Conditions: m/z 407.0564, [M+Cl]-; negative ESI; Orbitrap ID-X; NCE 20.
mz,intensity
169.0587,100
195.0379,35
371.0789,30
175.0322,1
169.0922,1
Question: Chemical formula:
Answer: C15H15F3N4O2S
Question: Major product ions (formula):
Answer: 371.0789 C15H14F3N4O2S-
Question: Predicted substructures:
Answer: amide; urea; benzene ring; trifluoromethyl
Question: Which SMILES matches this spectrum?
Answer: C(F)(F)(F)CNC(=O)C(C)NC(=O)Nc1csnc1-c1ccccc1
